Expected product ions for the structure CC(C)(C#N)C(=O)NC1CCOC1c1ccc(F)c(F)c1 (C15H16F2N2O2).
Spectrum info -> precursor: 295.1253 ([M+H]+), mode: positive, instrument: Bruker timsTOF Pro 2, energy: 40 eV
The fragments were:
115.0547=0.05;127.0363=1.00 "C7H5F2+";133.0457=0.06;141.0155=0.12 "C7H3F2O+";145.0459=0.27 "C7H7F2O+";153.0522=0.12 "C9H7F2+";155.0307=0.03 "C8H5F2O+";164.0443=0.20 "C10H6F2+";165.0519=0.41 "C10H7F2+";180.0630=0.07 "C10H8F2N+";182.0779=0.04 "C10H10F2N+";247.0688=0.06 "C13H9F2N2O+"
